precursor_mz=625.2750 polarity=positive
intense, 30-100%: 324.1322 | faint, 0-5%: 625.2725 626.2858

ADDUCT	[2M+Na]+
FORMULA	C16H19N3O3
PRECURSOR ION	C32H38N6NaO6+
FRAGMENTS	324.1322 C16H19N3NaO3+
RDBE	9
INSTRUMENT	Bruker timsTOF Pro 2
COLLISION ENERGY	20 eV
CCS	244.5
